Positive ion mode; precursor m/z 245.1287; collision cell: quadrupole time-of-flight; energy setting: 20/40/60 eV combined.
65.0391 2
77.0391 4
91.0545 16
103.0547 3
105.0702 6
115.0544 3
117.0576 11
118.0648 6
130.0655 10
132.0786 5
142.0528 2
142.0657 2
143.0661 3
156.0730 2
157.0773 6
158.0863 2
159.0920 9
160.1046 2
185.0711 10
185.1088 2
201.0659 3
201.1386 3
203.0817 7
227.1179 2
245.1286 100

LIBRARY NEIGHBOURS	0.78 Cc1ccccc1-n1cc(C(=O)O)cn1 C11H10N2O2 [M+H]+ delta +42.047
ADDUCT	[M+H]+
NEUTRAL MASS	244.1212
FORMULA	C14H16N2O2
FRAGMENTS	203.0817 C11H11N2O2+; 185.0711 C11H9N2O+; 159.0920 C10H11N2+; 157.0773 C10H9N2+; 91.0545 C7H7+
DIAGNOSTIC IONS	77.0391 = phenyl
SMILES	Cc1ccccc1-n1ncc(C(=O)O)c1C(C)C
